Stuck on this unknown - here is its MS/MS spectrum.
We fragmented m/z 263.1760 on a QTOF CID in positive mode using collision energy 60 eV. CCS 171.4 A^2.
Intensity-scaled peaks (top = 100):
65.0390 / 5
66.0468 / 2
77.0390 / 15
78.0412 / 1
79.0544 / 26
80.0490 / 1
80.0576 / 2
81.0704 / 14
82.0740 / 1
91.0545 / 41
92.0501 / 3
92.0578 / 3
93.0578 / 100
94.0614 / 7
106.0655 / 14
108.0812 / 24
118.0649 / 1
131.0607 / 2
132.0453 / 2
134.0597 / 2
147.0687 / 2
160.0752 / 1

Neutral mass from [M+H]+: 263.1760 - 1.0073 = 262.1687 Da.
Q: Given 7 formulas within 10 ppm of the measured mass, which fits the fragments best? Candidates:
C8H22N8S -0.3 ppm, 64%
C12H23FN2O3 -2.1 ppm, 7%
C15H22N2O2 +2.3 ppm, 96%
C10H23ClN6 +5.5 ppm, 7%
C8H19FN8O +8.2 ppm, 67%
C15H22N2O2 (+2.3 ppm, RDBE 6) gives the best fit to the product ions.
MS2 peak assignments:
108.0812 C7H10N+, loss of C8H13NO2
106.0655 C7H8N+, loss of C8H15NO2
91.0545 C7H7+, loss of C8H16N2O2
79.0544 C6H7+, loss of C9H16N2O2
77.0390 C6H5+, loss of C9H18N2O2; phenyl
Product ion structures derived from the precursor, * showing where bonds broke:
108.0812 *Nc1cccc(*)c1C
106.0655 *Nc1cccc(*)c1C
91.0545 *c1cccc(*)c1C
Taken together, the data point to CNC(=O)c1cccc(NC(=O)CCC(C)C)c1C (C15H22N2O2).
